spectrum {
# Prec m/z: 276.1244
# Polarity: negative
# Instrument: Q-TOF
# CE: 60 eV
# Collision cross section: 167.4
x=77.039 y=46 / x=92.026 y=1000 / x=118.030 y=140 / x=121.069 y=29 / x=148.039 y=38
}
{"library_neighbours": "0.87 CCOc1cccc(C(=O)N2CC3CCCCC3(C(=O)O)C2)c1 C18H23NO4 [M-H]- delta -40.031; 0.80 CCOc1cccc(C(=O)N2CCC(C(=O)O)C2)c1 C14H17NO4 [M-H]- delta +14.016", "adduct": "[M-H]-", "formula": "C15H19NO4", "precursor_ion": "C15H18NO4-", "fragments": "118.030 C7H4NO-; 92.026 C6H4O-; 77.039 C6H5-", "groups": "carboxylic acid, amide, benzene ring, pyrrolidine", "smiles": "CCOc1cccc(C(=O)N2CCC(C)(C(=O)O)C2)c1"}
